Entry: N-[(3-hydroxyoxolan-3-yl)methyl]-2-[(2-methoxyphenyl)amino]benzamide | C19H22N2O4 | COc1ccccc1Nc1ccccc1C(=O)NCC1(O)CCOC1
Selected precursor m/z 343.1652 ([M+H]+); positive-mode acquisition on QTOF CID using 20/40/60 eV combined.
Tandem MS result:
129.0576  3 | 154.0656  11 | 155.0727  7 | 182.0604  3 | 183.0685  35 | 211.0635  89 | 226.0870  100 | 343.1658  6
